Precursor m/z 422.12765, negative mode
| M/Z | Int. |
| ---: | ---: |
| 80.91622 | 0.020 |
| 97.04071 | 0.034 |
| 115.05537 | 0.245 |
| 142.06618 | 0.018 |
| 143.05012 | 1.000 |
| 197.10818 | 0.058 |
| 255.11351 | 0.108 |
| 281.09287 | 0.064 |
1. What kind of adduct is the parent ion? [M-H]-
2. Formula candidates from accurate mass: C23H22ClN3O3 (-0.1 ppm), C14H28Cl2FN3O6 (+2.4 ppm), C15H20F3N5O6 (-3.9 ppm), C20H22FNO8 (+4.7 ppm), C13H29Cl2FN5O3P (-4.7 ppm); 91 CHNOPSFCl formulas within 5 ppm
3. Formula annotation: C23H22ClN3O3
4. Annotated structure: CC(CC(=O)Nc1cccc(Cl)c1C)=NNC(=O)COc1ccc2ccccc2c1
5. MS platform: Orbitrap ID-X, MSn scans merged into one pseudo-MS2
6. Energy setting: stepped or merged NCE 15/20/40/60
